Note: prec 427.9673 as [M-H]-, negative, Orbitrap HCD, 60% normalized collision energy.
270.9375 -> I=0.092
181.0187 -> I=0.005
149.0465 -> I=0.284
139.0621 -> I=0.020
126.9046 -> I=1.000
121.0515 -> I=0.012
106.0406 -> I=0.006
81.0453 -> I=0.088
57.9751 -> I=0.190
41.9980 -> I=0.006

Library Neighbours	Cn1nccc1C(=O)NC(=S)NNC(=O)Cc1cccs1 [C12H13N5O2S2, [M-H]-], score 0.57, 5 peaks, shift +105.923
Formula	C13H12IN5O2S
Precursor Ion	C13H11IN5O2S-
Fragments	126.9046 I-, 81.0453 C4H5N2-, 57.9751 CNS-
Diagnostic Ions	126.9046 = iodide
Rdbe	10
Groups	amide; benzene ring; pyrazole
Smiles	Cc1cc(C(=O)NNC(=S)NC(=O)c2ccccc2I)n[nH]1
